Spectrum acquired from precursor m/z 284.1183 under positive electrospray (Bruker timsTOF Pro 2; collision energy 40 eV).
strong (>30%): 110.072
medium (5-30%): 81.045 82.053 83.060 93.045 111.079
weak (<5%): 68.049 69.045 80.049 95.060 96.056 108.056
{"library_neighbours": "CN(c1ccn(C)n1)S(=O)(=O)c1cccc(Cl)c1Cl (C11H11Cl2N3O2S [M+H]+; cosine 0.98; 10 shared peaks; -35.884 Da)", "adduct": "[M+H]+", "formula": "C11H17N5O2S", "groups": "sulfonamide, pyrazole", "smiles": "CC(C)n1cc(S(=O)(=O)N(C)c2ccn(C)n2)cn1"}
